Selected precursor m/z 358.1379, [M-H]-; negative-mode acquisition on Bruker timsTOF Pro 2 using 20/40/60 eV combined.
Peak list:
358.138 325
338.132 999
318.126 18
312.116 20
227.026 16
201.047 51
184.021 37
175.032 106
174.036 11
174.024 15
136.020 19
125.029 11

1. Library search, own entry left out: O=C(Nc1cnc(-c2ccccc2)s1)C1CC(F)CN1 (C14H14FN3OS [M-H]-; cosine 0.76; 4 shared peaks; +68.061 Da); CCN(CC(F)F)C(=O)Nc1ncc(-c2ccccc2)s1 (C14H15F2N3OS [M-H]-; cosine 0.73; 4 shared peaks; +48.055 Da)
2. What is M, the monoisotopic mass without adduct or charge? 359.1445
3. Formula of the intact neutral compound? C19H19F2N3O2
4. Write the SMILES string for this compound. O=C(Nc1ccnc(Oc2ccc(F)cc2F)c1)N1CCC2CCCC21
